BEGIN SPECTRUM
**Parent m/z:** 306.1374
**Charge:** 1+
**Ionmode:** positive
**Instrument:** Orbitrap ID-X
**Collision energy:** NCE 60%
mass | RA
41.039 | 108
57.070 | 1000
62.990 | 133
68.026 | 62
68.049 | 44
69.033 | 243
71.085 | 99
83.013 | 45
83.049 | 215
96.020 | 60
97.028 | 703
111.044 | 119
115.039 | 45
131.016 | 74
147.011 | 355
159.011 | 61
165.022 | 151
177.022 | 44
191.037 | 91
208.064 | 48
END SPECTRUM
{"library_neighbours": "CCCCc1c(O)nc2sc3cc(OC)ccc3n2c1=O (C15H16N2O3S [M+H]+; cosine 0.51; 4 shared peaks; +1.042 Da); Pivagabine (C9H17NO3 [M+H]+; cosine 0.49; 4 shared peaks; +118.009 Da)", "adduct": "[M+H]+", "neutral_mass": "305.1297", "candidate_formulas": "C11H17F2N5O3 (+0.6 ppm), C13H23NO5S (+1.4 ppm), C16H20ClN3O (+2.1 ppm), C14H25ClNO2P (-3.3 ppm); 15 CHNOPSFCl formulas within 5 ppm", "formula": "C13H23NO5S", "precursor_ion": "C13H24NO5S+", "fragments": "165.022 C5H9O4S+, 147.011 C5H7O3S+, 111.044 C6H7O2+, 97.028 C5H5O2+, 83.049 C5H7O+, 69.033 C4H5O+, 62.990 CH3OS+, 57.070 C4H9+", "diagnostic_ions": "57.070 = butyl cation", "smiles": "COC(=O)C1(CNC(=O)CC(C)(C)C)CC1S(C)(=O)=O"}
